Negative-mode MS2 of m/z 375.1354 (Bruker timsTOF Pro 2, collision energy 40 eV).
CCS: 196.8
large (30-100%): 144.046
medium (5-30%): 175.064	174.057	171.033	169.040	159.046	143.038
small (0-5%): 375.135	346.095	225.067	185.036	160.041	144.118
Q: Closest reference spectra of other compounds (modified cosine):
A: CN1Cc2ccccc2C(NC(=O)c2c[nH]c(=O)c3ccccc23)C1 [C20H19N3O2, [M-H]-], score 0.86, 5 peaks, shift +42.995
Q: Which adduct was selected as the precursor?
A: [M-H]-
Q: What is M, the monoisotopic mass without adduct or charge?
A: 376.1423
Q: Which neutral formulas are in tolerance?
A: C22H20N2O4 (+1.0 ppm), C14H21F5N2O4 (+1.4 ppm), C13H28O10S (+6.3 ppm), C11H20N8O7 (-7.5 ppm), C11H26ClFN6O3S (-8.7 ppm); 114 CHNOPSFCl formulas within 10 ppm
Q: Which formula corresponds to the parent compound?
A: C22H20N2O4
Q: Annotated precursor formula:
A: C22H19N2O4-
Q: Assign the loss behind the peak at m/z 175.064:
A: C12H10NO2
Q: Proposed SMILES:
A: CCOc1cccc2cc(C(C)NC(=O)c3c[nH]c(=O)c4ccccc34)oc12
